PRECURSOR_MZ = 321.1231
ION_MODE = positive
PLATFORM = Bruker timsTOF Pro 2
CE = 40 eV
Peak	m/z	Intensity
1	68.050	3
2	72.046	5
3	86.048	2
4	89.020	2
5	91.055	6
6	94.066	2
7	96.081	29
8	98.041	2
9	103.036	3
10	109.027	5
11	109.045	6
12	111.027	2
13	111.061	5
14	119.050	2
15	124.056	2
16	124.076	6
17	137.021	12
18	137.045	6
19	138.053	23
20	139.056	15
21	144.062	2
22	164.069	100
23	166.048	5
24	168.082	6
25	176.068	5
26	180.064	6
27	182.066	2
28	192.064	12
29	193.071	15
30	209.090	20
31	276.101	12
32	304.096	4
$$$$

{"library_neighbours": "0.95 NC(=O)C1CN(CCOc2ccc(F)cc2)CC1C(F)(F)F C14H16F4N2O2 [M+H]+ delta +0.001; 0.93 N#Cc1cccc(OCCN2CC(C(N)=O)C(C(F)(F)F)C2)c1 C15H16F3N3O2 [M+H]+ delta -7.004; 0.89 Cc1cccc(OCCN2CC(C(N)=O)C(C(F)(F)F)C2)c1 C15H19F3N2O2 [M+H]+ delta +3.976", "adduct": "[M+H]+", "neutral_mass": "320.1148", "candidate_formulas": "C14H16F4N2O2 (+3.2 ppm), C9H17ClF4N6 (+5.9 ppm), C10H23Cl2FN4O2 (-7.5 ppm); 59 CHNOPSFCl formulas within 10 ppm", "formula": "C14H16F4N2O2", "fragments": "209.090 C8H12F3N2O+, 193.071 C8H10F3NO+, 164.069 C7H9F3N+, 139.056 C8H8FO+, 138.053 C5H7F3N+", "diagnostic_ions": "109.045 = fluorobenzyl", "rdbe": "6", "smiles": "NC(=O)C1CN(CCOc2ccccc2F)CC1C(F)(F)F"}
